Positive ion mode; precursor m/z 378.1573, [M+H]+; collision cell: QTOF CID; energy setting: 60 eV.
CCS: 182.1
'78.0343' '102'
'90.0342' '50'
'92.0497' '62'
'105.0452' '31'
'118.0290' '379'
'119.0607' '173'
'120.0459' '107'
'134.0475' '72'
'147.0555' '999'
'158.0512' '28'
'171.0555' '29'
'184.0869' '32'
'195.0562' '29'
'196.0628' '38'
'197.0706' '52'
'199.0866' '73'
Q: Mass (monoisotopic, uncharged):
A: 377.1488
Q: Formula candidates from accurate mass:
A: C20H19N5O3 (+3.3 ppm), C12H24ClN9OS (-3.4 ppm), C9H25ClFN9O2S (-6.4 ppm), C14H30ClF2N3S2 (-9.9 ppm); 92 CHNOPSFCl formulas within 10 ppm
Q: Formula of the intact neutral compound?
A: C20H19N5O3
Q: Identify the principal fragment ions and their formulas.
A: 147.0555 C8H7N2O+; 119.0607 C7H7N2+; 118.0290 C7H4NO+
Q: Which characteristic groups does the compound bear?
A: methoxy; pyridine; piperidine; furan
Q: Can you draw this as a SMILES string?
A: c1coc2ccnc(N3CCC(OC)(c4nc(-c5ccccn5)no4)CC3)c12
